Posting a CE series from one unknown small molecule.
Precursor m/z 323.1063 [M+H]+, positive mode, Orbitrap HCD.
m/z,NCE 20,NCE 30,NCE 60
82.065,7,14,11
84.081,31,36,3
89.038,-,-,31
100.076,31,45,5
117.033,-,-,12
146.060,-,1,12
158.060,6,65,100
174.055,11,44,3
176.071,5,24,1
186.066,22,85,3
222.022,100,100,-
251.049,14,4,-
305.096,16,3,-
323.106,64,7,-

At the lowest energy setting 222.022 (C10H8NO3S+) is the base peak; at the highest, 158.060 (C10H8NO+) is.
- Annotate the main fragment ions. 305.096 C15H17N2O3S+; 251.049 C11H11N2O3S+; 222.022 C10H8NO3S+; 158.060 C10H8NO+; 146.060 C9H8NO+; 100.076 C5H10NO+; 84.081 C5H10N+; 82.065 C5H8N+
- Which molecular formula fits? C15H18N2O4S
- Candidate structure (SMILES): Cc1nc(-c2ccc(S(=O)(=O)N3CCC(CO)C3)cc2)co1
